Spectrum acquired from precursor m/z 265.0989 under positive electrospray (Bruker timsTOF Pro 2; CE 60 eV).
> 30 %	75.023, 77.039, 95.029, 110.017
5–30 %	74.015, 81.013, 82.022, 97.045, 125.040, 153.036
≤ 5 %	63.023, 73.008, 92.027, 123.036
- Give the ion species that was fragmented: [M+H]+
- Composition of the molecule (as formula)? C13H13FN2O3
- What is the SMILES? c1(OC)ccc(C(=O)NCc2cc(C)on2)cc1F
